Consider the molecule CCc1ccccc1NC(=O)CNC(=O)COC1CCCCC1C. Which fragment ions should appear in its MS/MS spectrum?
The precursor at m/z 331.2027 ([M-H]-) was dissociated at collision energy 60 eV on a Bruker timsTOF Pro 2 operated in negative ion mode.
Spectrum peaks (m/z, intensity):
up to 5%: 96.0075, 132.0448, 143.0730
5 to 30%: 109.0661, 111.0811, 130.0667, 159.0926, 160.0773
over 30%: 120.0819, 177.1036
CCS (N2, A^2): 186.9
